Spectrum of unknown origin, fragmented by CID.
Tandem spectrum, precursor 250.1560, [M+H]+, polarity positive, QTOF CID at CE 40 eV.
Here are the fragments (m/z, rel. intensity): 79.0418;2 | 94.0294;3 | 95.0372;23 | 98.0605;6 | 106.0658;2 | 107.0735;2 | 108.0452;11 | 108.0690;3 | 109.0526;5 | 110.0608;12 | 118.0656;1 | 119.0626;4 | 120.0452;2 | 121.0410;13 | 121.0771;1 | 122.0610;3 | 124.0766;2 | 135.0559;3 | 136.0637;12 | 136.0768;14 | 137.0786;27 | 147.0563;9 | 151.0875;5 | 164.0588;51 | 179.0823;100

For [M+H]+ the neutral molecule weighs 250.1560 - 1.0073 = 249.1487.
Searched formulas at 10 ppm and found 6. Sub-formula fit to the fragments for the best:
C10H20FN3O3 -0.6 ppm, 7%
C13H19N3O2 +4.0 ppm, 90%
C8H20ClN7 +7.4 ppm, 80%
Alternative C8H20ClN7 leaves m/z 110.0608 unexplained; C13H19N3O2 annotates it as C6H8NO+.
Result: C13H19N3O2 explains the most MS/MS signal at +4.0 ppm, RDBE 6.
My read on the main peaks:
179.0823 C9H11N2O2+, loss of pyrrolidine (C4H9N)
164.0588 C8H8N2O2+, loss of C5H12N
136.0768 C8H10NO+, loss of C5H10N2O
136.0637 C7H8N2O+, loss of C6H12NO
110.0608 C6H8NO+, loss of C7H12N2O
108.0452 C6H6NO+, loss of C7H14N2O
95.0372 C5H5NO+, loss of C8H15N2O
Parts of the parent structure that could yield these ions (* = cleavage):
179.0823 *C(=O)NC(C)c1ccncc1OC
136.0768 *C(C)c1ccncc1OC
110.0608 *c1ccncc1OC
108.0452 *c1ccncc1OC
The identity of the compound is COc1cnccc1C(C)NC(=O)N1CCCC1, formula C13H19N3O2.
